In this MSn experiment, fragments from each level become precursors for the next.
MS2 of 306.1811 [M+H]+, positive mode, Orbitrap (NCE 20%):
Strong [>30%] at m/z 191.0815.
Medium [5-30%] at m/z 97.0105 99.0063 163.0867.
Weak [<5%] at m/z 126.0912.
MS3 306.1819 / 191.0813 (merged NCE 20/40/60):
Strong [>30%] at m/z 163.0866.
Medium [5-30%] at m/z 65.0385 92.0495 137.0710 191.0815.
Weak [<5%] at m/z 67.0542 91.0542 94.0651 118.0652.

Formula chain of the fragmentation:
C16H24N3O3+, minus C6H13NO gives C10H11N2O2+
1. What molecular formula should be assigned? C16H23N3O3
2. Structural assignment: CC(C(=O)NCC1CCOCC1)n1nc2c(cc1=O)CCC2
